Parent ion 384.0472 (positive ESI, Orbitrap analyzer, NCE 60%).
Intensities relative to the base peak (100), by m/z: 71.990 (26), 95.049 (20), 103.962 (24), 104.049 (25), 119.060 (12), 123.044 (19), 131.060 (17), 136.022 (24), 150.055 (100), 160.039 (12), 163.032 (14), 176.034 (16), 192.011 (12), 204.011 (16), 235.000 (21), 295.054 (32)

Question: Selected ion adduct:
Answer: [M+H]+
Question: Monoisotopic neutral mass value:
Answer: 383.0398
Question: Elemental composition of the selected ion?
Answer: C18H14N3O3S2+
Question: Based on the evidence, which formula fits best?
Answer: C18H13N3O3S2
Question: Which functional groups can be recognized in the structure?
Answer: lactam; aniline nitrogen; benzene ring; thiazole
Question: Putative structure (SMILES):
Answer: c12sc(=S)n(-c3ccccc3)c1NC(c1ccc3c(c1)OCO3)NC2=O
